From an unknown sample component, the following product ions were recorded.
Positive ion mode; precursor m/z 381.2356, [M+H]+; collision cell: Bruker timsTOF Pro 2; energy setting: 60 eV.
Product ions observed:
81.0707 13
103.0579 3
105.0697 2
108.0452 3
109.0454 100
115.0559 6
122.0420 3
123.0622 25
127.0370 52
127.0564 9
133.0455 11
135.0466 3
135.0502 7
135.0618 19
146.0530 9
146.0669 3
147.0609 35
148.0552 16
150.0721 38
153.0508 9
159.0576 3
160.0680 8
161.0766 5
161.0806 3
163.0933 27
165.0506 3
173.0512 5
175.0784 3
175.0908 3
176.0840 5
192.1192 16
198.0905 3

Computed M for [M+H]+: 381.2356 - 1.0073 = 380.2283
10 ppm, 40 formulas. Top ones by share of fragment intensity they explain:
C21H30F2N2O2 +2.1 ppm, 96%
C17H37N2O3PS +5.5 ppm, 84%
C17H26F2N8 +9.1 ppm, 89%
Most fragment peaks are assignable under C21H30F2N2O2, so it is kept (+2.1 ppm, RDBE 7).
Interpretation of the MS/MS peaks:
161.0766 C11H10F+, loss of C10H21FN2O2
147.0609 C10H8F+, loss of C11H23FN2O2
146.0530 C10H7F+, loss of C11H24FN2O2
135.0466 C8H7O2+, loss of C13H24F2N2
127.0370 C7H5F2+, loss of C14H26N2O2
81.0707 C6H9+, loss of C15H22F2N2O2
Which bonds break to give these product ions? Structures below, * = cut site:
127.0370 *C(F)c1ccccc1F
Hit: N-(4-ethyl-4-hydroxycyclohexyl)-4-[fluoro(2-fluorophenyl)methyl]piperidine-1-carboxamide, C21H30F2N2O2, CCC1(O)CCC(NC(=O)N2CCC(C(F)c3ccccc3F)CC2)CC1
